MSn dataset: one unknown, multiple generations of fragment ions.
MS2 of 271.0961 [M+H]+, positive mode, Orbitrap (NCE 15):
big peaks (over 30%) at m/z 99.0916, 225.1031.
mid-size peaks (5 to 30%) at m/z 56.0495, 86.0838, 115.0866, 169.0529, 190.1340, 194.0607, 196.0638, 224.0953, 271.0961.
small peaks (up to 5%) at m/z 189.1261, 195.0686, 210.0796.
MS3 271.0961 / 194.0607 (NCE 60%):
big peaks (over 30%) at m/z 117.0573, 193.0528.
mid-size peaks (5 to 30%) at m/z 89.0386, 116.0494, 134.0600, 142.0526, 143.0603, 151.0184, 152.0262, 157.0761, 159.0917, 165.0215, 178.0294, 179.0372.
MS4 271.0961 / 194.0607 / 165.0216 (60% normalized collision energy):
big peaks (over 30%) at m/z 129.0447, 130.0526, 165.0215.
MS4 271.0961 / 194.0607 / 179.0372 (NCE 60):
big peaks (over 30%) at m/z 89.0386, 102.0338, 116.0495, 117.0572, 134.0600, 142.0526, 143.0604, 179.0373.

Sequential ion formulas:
C11H16ClN4O2+, minus CH5N2O2 gives C10H11ClN2+, minus C2H5 gives C8H6ClN2+
C11H16ClN4O2+, minus CH5N2O2 gives C10H11ClN2+, minus CH3 gives C9H8ClN2+
{"formula": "C11H15ClN4O2", "smiles": "CCN(Cc1ccc(Cl)nc1)C(=C[N+](=O)[O-])NC", "name": "Nitenpyram"}
